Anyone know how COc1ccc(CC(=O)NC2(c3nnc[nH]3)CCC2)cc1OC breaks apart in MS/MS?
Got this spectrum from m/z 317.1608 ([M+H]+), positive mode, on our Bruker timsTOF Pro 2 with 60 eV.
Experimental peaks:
77.040(5.4) "C6H5+"
78.035(26.9) "C5H4N+"
78.047(3.7) "C6H6+"
79.055(7.8) "C6H7+"
80.051(5.3) "C5H6N+"
82.041(11.2) "C3H4N3+"
89.040(4.3) "C7H5+"
90.047(6.1) "C7H6+"
91.055(8.2) "C7H7+"
95.061(22.3)
105.034(8.1) "C7H5O+"
106.042(9.1) "C5H4N3+"
107.050(85.1) "C7H7O+"
110.072(5.1) "C5H8N3+"
118.042(6.7) "C6H4N3+"
120.056(9.7) "C6H6N3+"
122.072(100.0) "C6H8N3+"
135.045(16.8) "C8H7O2+"
136.053(5.5)
151.076(56.9) "C9H11O2+"
